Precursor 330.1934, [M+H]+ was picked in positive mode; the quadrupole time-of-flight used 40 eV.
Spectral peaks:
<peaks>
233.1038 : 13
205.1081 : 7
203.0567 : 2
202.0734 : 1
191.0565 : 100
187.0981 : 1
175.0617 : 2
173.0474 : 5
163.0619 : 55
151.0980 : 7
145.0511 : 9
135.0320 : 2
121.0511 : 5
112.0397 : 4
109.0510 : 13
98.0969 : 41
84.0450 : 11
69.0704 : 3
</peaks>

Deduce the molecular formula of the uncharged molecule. C17H23N5O2
Which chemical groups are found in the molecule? amide; lactam; nitrile; pyrazole
Give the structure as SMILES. CC(C)n1cc(C#N)c(NC(=O)C2CC(=O)N(C3CCCC3)C2)n1
